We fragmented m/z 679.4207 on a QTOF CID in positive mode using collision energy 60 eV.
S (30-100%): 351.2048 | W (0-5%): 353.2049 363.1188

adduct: [2M+Na]+
neutral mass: 328.2151
formula: C20H28N2O2
precursor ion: C40H56N4NaO4+
fragments: 351.2048 C20H28N2NaO2+
